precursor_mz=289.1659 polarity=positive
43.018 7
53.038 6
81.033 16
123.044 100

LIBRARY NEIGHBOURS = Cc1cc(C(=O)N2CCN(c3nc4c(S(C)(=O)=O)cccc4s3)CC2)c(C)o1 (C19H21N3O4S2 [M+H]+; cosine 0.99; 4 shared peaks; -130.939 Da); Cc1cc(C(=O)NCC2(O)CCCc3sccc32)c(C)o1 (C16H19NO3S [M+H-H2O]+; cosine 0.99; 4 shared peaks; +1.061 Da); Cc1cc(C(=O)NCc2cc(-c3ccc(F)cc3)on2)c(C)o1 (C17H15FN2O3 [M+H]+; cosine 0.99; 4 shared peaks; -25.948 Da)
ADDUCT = [M+H]+
CANDIDATE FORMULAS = C15H20N4O2 (0.0 ppm), C15H28OS2 (+1.6 ppm), C10H21ClN8 (+3.0 ppm), C10H20F4N4O (+4.5 ppm); 10 CHNOPSFCl formulas within 5 ppm
FORMULA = C15H20N4O2
SMILES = Cc1cc(C(=O)N2CCN(c3nccn3C)CC2)c(C)o1
INSTRUMENT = Orbitrap ID-X
COLLISION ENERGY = 60% (normalized)
